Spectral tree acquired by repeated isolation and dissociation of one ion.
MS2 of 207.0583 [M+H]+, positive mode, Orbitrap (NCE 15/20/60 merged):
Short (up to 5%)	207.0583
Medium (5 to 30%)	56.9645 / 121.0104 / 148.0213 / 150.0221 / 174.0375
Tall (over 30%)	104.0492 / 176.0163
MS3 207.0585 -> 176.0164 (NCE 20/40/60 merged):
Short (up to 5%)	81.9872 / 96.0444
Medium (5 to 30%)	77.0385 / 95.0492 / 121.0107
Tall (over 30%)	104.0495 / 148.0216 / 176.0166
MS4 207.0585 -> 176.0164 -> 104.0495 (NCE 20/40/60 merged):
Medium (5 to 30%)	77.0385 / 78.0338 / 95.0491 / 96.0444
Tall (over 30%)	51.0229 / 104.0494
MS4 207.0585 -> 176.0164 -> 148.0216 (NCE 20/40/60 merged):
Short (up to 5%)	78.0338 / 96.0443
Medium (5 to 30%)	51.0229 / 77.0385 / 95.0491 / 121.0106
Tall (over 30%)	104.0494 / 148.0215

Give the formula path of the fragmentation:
C10H11N2OS+ -(CH5N)-> C9H6NOS+ -(CO)-> C8H6NS+
{"formula": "C10H10N2OS", "smiles": "CNC(=O)c1sccc1-n1cccc1"}
